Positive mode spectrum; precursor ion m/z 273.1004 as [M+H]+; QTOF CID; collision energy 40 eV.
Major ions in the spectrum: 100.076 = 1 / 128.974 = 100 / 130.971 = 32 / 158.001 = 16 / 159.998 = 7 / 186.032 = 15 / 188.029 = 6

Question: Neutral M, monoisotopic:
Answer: 272.0928
Question: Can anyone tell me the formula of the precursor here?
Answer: C12H18ClN2O3+
Question: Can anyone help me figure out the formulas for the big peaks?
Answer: 186.032 C8H9ClNO2+, 158.001 C6H5ClNO2+, 128.974 C5H2ClO2+
Question: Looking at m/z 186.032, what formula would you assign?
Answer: C8H9ClNO2+
Question: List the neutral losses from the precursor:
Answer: C4H9NO (morpholine) to 186.032
Question: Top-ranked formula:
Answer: C12H17ClN2O3
Question: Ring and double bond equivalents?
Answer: 5
Question: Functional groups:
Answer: amide; tertiary amine; morpholine; furan; aryl chloride
Question: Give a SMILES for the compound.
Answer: O=C(NCCCN1CCOCC1)c1ccc(Cl)o1
